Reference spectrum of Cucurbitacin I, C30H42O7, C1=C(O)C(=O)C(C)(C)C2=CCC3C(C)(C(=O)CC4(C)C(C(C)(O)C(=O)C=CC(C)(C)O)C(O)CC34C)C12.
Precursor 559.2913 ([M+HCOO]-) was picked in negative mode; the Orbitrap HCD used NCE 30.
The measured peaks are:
- Tall, above 30% of base peak: 44.9976,163.0755 [C10H11O2-]
- Medium, 5-30%: 59.0132,495.2744 [C30H39O6-],203.1068 [C13H15O2-],513.2847 [C30H41O7-],383.2221 [C24H31O4-],453.2632 [C28H37O5-],179.1069 [C11H15O2-],437.2324 [C27H33O5-],341.1745 [C21H25O4-],477.2638 [C30H37O5-]
